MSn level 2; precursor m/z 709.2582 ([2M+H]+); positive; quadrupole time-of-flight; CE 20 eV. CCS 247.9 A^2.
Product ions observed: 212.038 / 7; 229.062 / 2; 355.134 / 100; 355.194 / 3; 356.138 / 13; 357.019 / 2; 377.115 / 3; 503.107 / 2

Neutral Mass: 354.1249
Precursor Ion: C32H45N4O10S2+
Fragments: 212.038 C9H10NO3S+
Formula: C16H22N2O5S
Smiles: Cc1ccc(C(=O)NC2CCC(C(=O)O)CC2)cc1NS(C)(=O)=O
